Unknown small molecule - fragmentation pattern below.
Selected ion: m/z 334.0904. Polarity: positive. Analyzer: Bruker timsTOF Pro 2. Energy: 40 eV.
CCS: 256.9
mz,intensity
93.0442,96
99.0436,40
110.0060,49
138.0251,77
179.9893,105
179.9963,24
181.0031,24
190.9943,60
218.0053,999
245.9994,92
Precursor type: [M+H]+. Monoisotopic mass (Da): 333.0817. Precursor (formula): C12H20N3O4S2+. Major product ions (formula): 245.9994 C7H8N3O3S2+, 218.0053 C6H8N3O2S2+, 190.9943 C5H7N2O2S2+, 179.9893 C3H6N3O2S2+, 138.0251 C6H6N2S+, 99.0436 C5H7O2+. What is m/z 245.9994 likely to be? C7H8N3O3S2+. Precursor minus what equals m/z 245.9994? C5H12O. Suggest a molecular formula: C12H19N3O4S2. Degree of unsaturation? 5. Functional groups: amide; methoxy; sulfonamide; thiazole. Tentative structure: COC1CC1C(=O)Nc1ncc(S(=O)(=O)NC(C)(C)C)s1. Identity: rac-(1R,2R)-N-[5-(tert-butylsulfamoyl)-1,3-thiazol-2-yl]-2-methoxycyclopropane-1-carboxamide.
